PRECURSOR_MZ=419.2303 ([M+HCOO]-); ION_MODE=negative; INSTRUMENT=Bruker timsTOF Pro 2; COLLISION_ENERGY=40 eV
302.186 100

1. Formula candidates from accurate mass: C11H32FN8O3P (+0.5 ppm), C20H30N4O3 (+0.8 ppm), C20H30F4N2 (-6.5 ppm), C15H28F2N8O (-8.9 ppm); 32 CHNOPSFCl formulas within 10 ppm
2. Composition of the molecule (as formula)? C20H30N4O3
3. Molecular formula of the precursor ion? C21H31N4O5-
4. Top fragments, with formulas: 302.186 C17H24N3O2-
5. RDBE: 8
6. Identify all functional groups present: amide; urea; benzene ring; piperazine
7. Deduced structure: CCNC(=O)N1CCN(C(=O)c2ccc(CNC(=O)C(C)(C)C)cc2)CC1
